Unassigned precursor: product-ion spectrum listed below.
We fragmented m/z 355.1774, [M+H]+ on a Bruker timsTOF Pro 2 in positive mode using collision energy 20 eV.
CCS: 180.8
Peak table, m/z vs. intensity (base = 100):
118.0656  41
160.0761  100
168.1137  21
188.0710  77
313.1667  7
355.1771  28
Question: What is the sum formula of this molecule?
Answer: C19H22N4O3
Question: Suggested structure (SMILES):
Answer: CC(=O)N1c2ccccc2CC1C(=O)N1CCN(Cc2ccon2)CC1
